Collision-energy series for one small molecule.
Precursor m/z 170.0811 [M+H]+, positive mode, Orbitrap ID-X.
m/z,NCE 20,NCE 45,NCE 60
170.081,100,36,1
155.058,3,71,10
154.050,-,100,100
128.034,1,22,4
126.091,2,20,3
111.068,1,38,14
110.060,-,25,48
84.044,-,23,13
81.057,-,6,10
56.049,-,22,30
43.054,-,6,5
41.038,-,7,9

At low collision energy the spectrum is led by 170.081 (C8H12NO3+); at high energy, 154.050 (C7H8NO3+) takes over.
Formula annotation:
C8H11NO3
SMILES:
Cc1nc(C(C)C)oc1C(=O)O
